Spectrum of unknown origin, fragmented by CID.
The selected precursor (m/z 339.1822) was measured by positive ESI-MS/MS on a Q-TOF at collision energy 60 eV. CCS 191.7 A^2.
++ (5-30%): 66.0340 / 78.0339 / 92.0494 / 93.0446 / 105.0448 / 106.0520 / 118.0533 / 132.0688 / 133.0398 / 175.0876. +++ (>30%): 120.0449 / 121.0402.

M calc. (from [M+H]+): 339.1822 - 1.0073 = 338.1749 Da
Mass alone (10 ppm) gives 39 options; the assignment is C19H22N4O2, error +1.9 ppm, RDBE 11.
Diagnostic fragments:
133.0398 C7H5N2O+, loss of C12H18N2O
132.0688 C8H8N2+, loss of C11H15N2O2
121.0402 C6H5N2O+, loss of C13H18N2O
120.0449 C7H6NO+, loss of C12H17N3O
93.0446 C5H5N2+, loss of C14H18N2O2
92.0494 C6H6N+, loss of C13H17N3O2
78.0339 C5H4N+, loss of C14H19N3O2
Product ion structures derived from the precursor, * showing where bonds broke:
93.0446 *Nc1ccc(*)cn1
92.0494 *Nc1ccc(*)cc1
78.0339 *c1ccc(*)nc1
All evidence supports C19H22N4O2 with the connectivity CCNC(=O)c1ccc(NC(=O)c2ccc(NCC3CC3)nc2)cc1.
